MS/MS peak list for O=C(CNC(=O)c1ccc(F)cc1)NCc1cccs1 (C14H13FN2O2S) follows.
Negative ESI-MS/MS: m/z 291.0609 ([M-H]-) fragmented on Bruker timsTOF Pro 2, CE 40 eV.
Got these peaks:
(95.031 100) C6H4F-,(82.997 84),(112.023 38) C5H6NS-,(134.041 32) C8H5FN-,(178.031 19) C9H5FNO2-,(150.035 15),(152.052 14) C8H7FNO-,(138.036 14) C7H5FNO-,(114.035 10) C8H4N-,(195.024 6) C8H7N2O2S-,(98.013 4) C3H2N2O2-,(120.026 3) C7H3FN-
Ion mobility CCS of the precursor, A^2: 167.3
